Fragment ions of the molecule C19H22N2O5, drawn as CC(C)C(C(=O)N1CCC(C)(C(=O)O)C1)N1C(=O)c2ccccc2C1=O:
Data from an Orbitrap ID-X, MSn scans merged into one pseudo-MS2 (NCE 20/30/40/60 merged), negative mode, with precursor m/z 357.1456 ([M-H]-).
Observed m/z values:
41.9984|43
115.0428|6
116.0506|13
128.0717|40
131.0377|2
146.0248|100
158.0485|9
158.0975|5
159.0325|44
201.1033|18
202.0873|51
245.0929|3
285.1606|3
313.1556|20
357.1462|10
